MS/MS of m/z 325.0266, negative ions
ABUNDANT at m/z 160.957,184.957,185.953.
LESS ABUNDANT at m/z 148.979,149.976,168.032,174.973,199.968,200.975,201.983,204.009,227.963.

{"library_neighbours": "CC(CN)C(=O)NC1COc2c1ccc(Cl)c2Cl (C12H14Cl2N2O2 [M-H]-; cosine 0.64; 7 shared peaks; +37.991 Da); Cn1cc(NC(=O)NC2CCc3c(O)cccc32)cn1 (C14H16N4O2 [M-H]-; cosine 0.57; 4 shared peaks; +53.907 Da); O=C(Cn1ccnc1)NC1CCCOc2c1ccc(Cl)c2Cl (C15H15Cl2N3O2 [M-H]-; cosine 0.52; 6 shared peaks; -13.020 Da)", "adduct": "[M-H]-", "formula": "C13H12Cl2N4O2", "smiles": "CCn1nncc1C(=O)NC1COc2c1ccc(Cl)c2Cl", "instrument": "Bruker timsTOF Pro 2", "collision_energy": "40 eV", "ccs": "171.1"}
